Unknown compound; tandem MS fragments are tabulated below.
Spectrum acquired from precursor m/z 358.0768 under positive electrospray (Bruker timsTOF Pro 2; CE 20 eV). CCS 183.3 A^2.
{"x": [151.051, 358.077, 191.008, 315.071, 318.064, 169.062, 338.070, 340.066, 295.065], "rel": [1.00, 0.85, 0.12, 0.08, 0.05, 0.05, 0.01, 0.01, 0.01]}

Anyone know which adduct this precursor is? [M+H]+. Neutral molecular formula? C15H14ClF2N3O3. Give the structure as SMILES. O=C(NCc1cc(Cl)ccc1OC(F)F)c1cn2c(n1)COCC2.
